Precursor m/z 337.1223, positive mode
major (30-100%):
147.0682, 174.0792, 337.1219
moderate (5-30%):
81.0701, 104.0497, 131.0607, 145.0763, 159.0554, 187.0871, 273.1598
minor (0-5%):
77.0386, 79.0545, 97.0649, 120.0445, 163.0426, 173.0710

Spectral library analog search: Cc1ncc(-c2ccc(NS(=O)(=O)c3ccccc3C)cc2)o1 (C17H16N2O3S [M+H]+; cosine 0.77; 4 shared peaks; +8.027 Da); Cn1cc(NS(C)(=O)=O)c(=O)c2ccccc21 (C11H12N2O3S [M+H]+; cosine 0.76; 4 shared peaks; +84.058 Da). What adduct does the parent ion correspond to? [M+H]+. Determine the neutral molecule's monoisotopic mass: 336.1144. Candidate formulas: C16H20N2O4S (+1.9 ppm), C18H22Cl2N2 (-2.9 ppm), C8H16F4N6O4 (-5.6 ppm); 78 CHNOPSFCl formulas within 10 ppm. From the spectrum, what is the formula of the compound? C16H20N2O4S. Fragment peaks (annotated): 174.0792 C10H10N2O+; 173.0710 C10H9N2O+; 163.0426 C6H11O3S+; 159.0554 C9H7N2O+; 145.0763 C9H9N2+; 131.0607 C8H7N2+; 81.0701 C6H9+; 79.0545 C6H7+. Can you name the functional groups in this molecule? aniline nitrogen; sulfonamide; benzene ring. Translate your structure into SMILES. C1CCCOC1CS(=O)(=O)Nc1cccc(-c2ncc(C)o2)c1. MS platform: Bruker timsTOF Pro 2. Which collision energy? stepped 20/40/60 eV. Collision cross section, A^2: 183.7.
